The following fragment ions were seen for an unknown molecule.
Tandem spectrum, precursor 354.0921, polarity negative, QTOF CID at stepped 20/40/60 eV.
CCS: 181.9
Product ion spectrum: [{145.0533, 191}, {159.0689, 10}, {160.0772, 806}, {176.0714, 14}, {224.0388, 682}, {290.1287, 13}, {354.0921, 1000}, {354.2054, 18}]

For [M-H]- the neutral molecule weighs 354.0921 + 1.0073 = 355.0994.
10 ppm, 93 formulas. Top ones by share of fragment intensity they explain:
C18H17N3O3S +0.9 ppm, 100%
C15H18FN3O4S -2.3 ppm, 100%
C16H22NO4PS -3.8 ppm, 100%
C12H18N7O2PS +3.8 ppm, 100%
Fragments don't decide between C18H17N3O3S and C15H18FN3O4S here. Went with C18H17N3O3S (+0.9 ppm, RDBE 12).
Key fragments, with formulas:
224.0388 C10H10NO3S-, loss of C8H6N2
160.0772 C10H10NO-, loss of C8H6N2O2S
145.0533 C9H7NO-, loss of C9H9N2O2S
The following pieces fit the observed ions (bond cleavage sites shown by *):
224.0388 *S(=O)(=O)c1ccc2c(c1)C(C)(C)C(=O)N2
160.0772 *c1ccc2c(c1)C(C)(C)C(=O)N2
Verdict: CC1(C)C(=O)Nc2ccc(S(=O)(=O)Nc3cccc4cc[nH]c34)cc21 (formula C18H17N3O3S).
